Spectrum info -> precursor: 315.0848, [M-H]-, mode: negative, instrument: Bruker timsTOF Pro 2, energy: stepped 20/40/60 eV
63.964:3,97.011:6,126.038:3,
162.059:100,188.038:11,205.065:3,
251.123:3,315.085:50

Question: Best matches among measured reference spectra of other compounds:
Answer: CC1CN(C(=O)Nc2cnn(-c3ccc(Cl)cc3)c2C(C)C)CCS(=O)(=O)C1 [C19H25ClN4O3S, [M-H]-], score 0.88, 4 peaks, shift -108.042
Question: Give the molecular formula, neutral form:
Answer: C13H20N2O3S2
Question: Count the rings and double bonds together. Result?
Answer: 5
Question: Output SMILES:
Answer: Cc1ccsc1CNC(=O)NCC1CCS(=O)(=O)CC1
